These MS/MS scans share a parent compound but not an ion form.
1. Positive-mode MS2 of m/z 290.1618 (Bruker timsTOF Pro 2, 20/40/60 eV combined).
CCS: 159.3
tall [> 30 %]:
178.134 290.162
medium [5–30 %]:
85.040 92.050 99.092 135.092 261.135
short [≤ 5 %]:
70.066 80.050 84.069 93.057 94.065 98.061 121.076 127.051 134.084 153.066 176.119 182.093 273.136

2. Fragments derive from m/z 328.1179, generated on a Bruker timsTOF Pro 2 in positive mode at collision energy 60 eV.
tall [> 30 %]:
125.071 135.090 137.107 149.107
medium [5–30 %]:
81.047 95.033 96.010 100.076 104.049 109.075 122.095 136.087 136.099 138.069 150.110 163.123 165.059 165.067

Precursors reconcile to 289.1545 from 290.1618 as [M+H]+, 289.1547 from 328.1179 as [M+K]+.
1. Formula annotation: C14H19N5O2
2. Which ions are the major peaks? from the [M+H]+ precursor, 261.135 C13H17N4O2+; 178.134 C10H16N3+; 135.092 C8H11N2+; 92.050 C6H6N+; 85.040 C3H5N2O+
3. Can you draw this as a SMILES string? O=C1NCC(C(=O)N2CCN(Cc3ccccn3)CC2)N1
